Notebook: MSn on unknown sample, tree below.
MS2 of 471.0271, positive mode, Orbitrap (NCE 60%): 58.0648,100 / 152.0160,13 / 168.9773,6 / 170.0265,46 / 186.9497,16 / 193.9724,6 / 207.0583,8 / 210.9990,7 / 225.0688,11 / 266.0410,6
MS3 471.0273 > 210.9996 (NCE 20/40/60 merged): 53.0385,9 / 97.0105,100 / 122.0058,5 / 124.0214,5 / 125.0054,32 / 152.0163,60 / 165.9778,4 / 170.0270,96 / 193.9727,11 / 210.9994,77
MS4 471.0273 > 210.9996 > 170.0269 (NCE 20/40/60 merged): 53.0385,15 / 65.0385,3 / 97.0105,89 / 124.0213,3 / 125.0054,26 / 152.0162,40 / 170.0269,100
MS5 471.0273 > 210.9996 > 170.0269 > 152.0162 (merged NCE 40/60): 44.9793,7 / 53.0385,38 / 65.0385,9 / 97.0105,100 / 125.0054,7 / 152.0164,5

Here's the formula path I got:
C16H20BrN6O2S2+ -(C8H13BrN4O)-> C8H7N2OS2+
Q: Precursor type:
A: [M+H]+
Q: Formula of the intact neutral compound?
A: C16H19BrN6O2S2
Q: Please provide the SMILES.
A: CCN1CCc2c(sc(NC(=S)NC(=O)c3c(Br)cnn3C)c2C(N)=O)C1
